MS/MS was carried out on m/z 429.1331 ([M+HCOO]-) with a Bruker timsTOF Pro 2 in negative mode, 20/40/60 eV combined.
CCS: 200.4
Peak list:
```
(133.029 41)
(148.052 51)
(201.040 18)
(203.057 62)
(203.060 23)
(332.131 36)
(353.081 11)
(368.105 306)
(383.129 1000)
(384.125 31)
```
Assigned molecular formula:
C20H21ClN4O2
Tentative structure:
Cn1cnc2[nH]c(=O)cc(C(=O)N3CCC(c4ccc(Cl)cc4)C3(C)C)c21
Name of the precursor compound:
7-[3-(4-chlorophenyl)-2,2-dimethylpyrrolidine-1-carbonyl]-1-methyl-1H,4H,5H-imidazo[4,5-b]pyridin-5-one
